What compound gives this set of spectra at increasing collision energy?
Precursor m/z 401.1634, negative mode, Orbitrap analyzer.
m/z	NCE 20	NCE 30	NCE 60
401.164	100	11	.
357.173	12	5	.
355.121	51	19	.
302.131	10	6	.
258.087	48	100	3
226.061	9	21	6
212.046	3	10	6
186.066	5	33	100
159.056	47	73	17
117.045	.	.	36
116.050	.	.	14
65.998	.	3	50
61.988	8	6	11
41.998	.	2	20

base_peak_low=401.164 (C23H21N4O3-); base_peak_high=186.066 (C10H8N3O-)
1. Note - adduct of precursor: [M-H]-
2. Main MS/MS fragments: 357.173 C22H21N4O-; 355.121 C21H15N4O2-; 258.087 C13H12N3O3-; 226.061 C12H8N3O2-; 186.066 C10H8N3O-; 116.050 C8H6N-; 41.998 CNO-
3. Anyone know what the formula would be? C23H22N4O3
4. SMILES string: CCOC(=O)c1nn(-c2ccccc2)c(=O)cc1NCCc1c[nH]c2ccccc12
